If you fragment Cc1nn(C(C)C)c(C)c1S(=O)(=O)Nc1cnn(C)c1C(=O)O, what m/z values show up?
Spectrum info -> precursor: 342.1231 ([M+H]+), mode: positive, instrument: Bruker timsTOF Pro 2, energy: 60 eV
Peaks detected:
mz: 68.038,69.046,81.046,87.015,95.061,96.069,123.044,123.092,124.051,128.040,138.116,141.054,144.036,159.023,161.039,202.074
Height: 9,6,6,9,54,100,33,18,15,6,13,10,36,13,20,5
Ion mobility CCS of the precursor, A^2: 173.7
